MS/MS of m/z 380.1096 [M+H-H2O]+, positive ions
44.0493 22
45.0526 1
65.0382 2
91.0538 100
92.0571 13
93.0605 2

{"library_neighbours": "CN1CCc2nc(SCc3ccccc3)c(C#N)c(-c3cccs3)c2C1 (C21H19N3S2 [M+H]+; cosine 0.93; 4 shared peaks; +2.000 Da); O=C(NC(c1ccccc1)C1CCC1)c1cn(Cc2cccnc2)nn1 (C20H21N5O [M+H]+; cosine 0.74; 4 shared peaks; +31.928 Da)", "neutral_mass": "397.1130", "formula": "C17H23N3O4S2", "precursor_ion": "C17H22N3O3S2+", "fragments": "91.0538 C7H7+; 44.0493 C2H6N+", "diagnostic_ions": "91.0538 = benzyl/tropylium", "smiles": "O=C(Nc1nnc(S(=O)(=O)CC)s1)C(C)Oc1cc(C)ccc1C(C)C", "instrument": "Orbitrap ID-X", "collision_energy": "NCE 60"}
